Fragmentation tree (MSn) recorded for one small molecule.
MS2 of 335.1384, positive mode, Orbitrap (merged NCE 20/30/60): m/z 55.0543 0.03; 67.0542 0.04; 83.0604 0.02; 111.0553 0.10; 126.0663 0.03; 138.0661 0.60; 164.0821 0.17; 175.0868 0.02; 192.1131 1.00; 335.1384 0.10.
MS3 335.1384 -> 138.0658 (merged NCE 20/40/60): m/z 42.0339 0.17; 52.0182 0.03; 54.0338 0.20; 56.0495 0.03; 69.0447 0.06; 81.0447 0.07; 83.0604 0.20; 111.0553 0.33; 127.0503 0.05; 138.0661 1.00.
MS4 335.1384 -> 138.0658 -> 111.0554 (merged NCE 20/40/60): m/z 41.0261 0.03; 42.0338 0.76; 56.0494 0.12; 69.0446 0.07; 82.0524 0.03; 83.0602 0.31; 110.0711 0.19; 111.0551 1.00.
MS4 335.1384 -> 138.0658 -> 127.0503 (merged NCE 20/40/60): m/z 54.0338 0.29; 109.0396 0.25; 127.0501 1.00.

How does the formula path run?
C15H20ClN6O+ -(C9H12ClN3)-> C6H8N3O+ -(CHN)-> C5H7N2O+
Ion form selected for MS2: [M+H]+. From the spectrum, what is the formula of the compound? C15H19ClN6O. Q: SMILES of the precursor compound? Clc1cnc(N(C)C2CCN(c3nccn(C)c3=O)CC2)nc1.
